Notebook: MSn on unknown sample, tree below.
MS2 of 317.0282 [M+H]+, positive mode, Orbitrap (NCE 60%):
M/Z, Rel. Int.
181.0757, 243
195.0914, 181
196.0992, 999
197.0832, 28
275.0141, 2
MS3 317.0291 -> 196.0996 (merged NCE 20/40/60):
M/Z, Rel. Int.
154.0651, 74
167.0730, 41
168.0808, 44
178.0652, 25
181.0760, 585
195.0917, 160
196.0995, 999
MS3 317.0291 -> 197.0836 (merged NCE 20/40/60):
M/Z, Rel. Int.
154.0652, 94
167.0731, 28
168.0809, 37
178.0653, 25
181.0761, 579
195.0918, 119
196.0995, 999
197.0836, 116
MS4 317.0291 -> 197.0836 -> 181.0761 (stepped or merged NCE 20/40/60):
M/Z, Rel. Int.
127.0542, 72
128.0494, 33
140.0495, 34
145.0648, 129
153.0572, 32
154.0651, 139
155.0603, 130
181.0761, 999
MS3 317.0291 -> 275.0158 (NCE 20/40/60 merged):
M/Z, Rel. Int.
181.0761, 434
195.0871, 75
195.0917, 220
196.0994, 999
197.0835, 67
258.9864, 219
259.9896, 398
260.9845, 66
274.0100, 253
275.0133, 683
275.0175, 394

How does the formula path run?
C15H14BrN2O+ -(C2H2BrO)-> C13H12N2+
C15H14BrN2O+ -(C2H2O)-> C13H12BrN2+
Deduce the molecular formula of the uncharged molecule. C15H13BrN2O
Elucidated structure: CC(=O)Nc1ccc2c(c1)c1cc(Br)ccc1n2C
Best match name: N-(6-bromo-9-methyl-9H-carbazol-3-yl)acetamide
